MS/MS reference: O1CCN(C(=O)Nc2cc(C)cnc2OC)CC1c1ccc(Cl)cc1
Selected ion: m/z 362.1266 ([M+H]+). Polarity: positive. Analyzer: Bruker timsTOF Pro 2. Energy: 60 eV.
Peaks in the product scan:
78.0341; 4 / 79.0416; 6 / 94.0530; 6 / 105.0452; 12 / 106.0529; 8 / 109.0765; 3 / 121.0403; 3 / 122.0480; 5 / 133.0404; 6 / 137.0714; 4 / 150.0431; 100 / 165.0663; 22
